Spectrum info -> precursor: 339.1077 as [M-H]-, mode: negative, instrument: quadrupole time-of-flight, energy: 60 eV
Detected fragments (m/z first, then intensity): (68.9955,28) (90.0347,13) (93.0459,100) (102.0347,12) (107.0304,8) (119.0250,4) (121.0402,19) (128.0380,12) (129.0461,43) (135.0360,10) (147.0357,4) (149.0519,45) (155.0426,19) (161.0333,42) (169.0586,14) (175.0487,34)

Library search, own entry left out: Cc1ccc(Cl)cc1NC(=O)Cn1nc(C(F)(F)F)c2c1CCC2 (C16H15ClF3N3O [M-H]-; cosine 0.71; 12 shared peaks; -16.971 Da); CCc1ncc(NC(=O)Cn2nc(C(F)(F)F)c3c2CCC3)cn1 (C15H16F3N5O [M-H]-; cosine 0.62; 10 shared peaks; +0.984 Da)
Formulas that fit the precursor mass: C15H15F3N4O2 (+0.8 ppm), C16H20O8 (-2.5 ppm), C12H16F4N4O3 (-2.6 ppm), C12H22ClFN4O2S (+4.0 ppm), C9H17F5N4O4 (-5.9 ppm); 77 CHNOPSFCl formulas within 10 ppm
Neutral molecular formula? C15H15F3N4O2
Present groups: amide; alcohol; pyridine; pyrazole; trifluoromethyl
What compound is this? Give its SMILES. O=C(Cn1nc(C(F)(F)F)c2c1CCC2)Nc1cnccc1CO
